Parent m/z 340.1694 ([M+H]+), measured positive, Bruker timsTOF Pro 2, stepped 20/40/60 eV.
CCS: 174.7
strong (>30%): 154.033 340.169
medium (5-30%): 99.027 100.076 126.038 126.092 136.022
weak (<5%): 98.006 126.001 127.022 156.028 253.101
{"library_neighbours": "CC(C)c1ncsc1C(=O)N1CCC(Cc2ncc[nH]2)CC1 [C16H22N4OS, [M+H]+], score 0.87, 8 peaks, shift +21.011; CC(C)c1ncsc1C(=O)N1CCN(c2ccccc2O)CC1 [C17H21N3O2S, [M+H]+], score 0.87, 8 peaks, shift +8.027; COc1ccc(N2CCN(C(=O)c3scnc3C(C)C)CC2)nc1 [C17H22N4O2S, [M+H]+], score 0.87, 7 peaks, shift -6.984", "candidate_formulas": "C16H25N3O3S (+1.4 ppm), C14H27FNO5P (+3.1 ppm), C12H27ClN5O2P (+8.9 ppm); 41 CHNOPSFCl formulas within 10 ppm", "formula": "C16H25N3O3S", "fragments": "154.033 C7H8NOS+; 126.092 C7H12NO+; 126.038 C6H8NS+", "smiles": "CC(C)c1ncsc1C(=O)N1CCOC(CN2CCOCC2)C1"}
